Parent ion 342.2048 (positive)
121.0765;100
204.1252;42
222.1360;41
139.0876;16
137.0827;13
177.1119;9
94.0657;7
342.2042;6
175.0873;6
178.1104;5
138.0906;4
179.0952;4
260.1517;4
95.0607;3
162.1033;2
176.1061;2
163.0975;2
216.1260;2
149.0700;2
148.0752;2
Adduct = [M+H]+
Formula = C17H23N7O
Precursor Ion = C17H24N7O+
Fragments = 260.1517 C13H18N5O+, 222.1360 C10H16N5O+, 204.1252 C10H14N5+, 178.1104 C8H12N5+, 139.0876 C7H11N2O+, 138.0906 C8H12NO+, 121.0765 C7H9N2+, 94.0657 C6H8N+
Smiles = C1COC(Cn2cc(C)cn2)CN1c1cc(CCC)nc2ncnn12
Instrument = Bruker timsTOF Pro 2
Collision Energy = 40 eV
Ccs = 181.3
